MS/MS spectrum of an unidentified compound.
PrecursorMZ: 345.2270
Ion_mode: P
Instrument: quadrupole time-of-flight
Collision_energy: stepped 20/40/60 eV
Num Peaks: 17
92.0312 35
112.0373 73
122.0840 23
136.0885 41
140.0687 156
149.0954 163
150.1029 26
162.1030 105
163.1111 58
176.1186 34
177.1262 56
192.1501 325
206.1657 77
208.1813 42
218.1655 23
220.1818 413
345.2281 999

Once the [M+H]+ adduct is accounted for, M = 345.2270 - 1.0073 = 344.2197 Da.
10 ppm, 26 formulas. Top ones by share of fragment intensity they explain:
C12H25FN10O +0.1 ppm, 98%
C14H29ClN8 -1.9 ppm, 88%
C17H27F3N4 +2.7 ppm, 98%
C15H24N10 +3.4 ppm, 95%
C19H28N4O2 -4.4 ppm, 84%
Both C17H27F3N4 and C12H25FN10O account for the product ions equally. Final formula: C17H27F3N4 (+2.7 ppm, RDBE 5).
Explained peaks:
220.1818 C13H22N3+, loss of C4H6F3N
206.1657 C12H20N3+, loss of C5H8F3N
192.1501 C11H18N3+, loss of C6H10F3N
177.1262 C10H15N3+, loss of C7H13F3N
163.1111 C9H13N3+, loss of C8H15F3N
162.1030 C9H12N3+, loss of C8H16F3N
149.0954 C8H11N3+, loss of C9H17F3N
140.0687 C5H9F3N+, loss of C12H19N3
112.0373 C3H5F3N+, loss of C14H23N3
Annotation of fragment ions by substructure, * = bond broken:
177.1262 *N(*)c1nc(C)c(CC(C)C)c(C)n1
Structure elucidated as C1CCN(c2nc(C)c(CC(C)C)c(C)n2)CCN1CC(F)(F)F; its formula is C17H27F3N4.
